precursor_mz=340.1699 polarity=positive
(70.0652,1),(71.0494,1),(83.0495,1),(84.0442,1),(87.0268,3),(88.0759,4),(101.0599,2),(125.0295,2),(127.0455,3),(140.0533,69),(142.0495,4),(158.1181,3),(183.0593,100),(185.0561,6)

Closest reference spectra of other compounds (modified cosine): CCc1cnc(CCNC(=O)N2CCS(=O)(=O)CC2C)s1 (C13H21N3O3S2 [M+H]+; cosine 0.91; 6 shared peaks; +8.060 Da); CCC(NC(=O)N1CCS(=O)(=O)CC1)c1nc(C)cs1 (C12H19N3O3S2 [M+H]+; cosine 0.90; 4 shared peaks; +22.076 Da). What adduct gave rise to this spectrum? [M+H]+. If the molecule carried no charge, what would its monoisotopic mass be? 339.1617. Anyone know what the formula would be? C16H25N3O3S. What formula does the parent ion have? C16H26N3O3S+. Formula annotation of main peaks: 183.0593 C8H11N2OS+; 142.0495 C6H8NO3+; 140.0533 C7H10NS+. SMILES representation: CCc1cnc(CCNC(=O)N2CC(C)OC3(CCOC3)C2)s1. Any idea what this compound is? N-[2-(5-ethyl-1,3-thiazol-2-yl)ethyl]-7-methyl-2,6-dioxa-9-azaspiro[4.5]decane-9-carboxamide. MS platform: Bruker timsTOF Pro 2. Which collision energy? 40 eV. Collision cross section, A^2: 184.9.
